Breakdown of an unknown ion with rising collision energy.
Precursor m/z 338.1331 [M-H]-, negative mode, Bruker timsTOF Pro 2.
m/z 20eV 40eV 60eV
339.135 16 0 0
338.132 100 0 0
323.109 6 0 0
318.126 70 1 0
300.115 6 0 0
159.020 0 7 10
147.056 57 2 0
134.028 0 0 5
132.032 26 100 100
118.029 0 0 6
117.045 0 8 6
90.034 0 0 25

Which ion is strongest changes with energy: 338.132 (C16H18F2N3O3-) at the low end, 132.032 (C7H4N2O-) at the high end.
Product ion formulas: 318.126 C16H17FN3O3-; 147.056 C8H7N2O-; 132.032 C7H4N2O-; 90.034 C6H4N-. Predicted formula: C16H19F2N3O3. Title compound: N-[(4,4-difluoro-1-hydroxycyclohexyl)methyl]-4-methoxypyrazolo[1,5-a]pyridine-3-carboxamide. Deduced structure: COc1cccn2ncc(C(=O)NCC3(O)CCC(F)(F)CC3)c12.
